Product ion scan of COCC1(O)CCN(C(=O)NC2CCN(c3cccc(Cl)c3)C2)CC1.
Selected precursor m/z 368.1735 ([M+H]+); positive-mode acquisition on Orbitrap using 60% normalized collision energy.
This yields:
peak_mz <- c(67.0539, 79.0539, 81.0570, 96.0804, 138.0103, 178.0420, 180.0574, 223.0637)
I <- c(15, 12, 10, 100, 14, 10, 56, 9)
